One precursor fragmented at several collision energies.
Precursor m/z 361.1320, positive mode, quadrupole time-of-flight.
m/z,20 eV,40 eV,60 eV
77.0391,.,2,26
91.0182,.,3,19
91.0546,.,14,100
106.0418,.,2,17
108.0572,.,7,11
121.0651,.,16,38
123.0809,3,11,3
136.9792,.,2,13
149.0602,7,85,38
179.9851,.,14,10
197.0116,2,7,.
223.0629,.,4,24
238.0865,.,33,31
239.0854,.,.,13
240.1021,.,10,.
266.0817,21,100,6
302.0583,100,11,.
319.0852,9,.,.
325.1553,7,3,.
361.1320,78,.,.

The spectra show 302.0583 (C16H13ClNO3+) as the strongest signal at low energy, with 91.0546 (C7H7+) taking its place at high energy.
How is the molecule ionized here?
[M+H]+
Main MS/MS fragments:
302.0583 C16H13ClNO3+, 266.0817 C16H12NO3+, 240.1021 C15H14NO2+, 238.0865 C15H12NO2+, 223.0629 C11H12ClN2O+, 179.9851 C8H3ClNO2+, 149.0602 C9H9O2+, 136.9792 C7H2ClO+
Empirical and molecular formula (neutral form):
C19H21ClN2O3
Structure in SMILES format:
COc1cc(C(=O)Nc2cc(C(=O)NC(C)C)ccc2Cl)ccc1C
